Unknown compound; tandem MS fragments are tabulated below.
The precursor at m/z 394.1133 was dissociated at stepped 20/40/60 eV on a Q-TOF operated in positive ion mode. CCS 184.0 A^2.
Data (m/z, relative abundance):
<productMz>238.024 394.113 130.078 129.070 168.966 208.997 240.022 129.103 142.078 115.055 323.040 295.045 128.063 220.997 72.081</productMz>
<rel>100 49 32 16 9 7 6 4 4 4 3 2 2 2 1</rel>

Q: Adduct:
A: [M+H]+
Q: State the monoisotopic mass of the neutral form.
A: 393.1052
Q: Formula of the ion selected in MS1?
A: C18H25BrN3O2+
Q: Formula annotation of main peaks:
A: 238.024 C11H13BrN+; 130.078 C10H10+; 129.070 C10H9+
Q: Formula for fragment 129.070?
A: C10H9+
Q: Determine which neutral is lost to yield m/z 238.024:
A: C7H12N2O2
Q: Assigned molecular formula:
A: C18H24BrN3O2
Q: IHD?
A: 8
Q: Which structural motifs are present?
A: amide, tertiary amine, benzene ring, pyrrolidine, aryl bromide
Q: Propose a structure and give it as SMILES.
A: O=C(CN1CCCC1c1cccc(Br)c1)NCC(=O)N1CCCC1
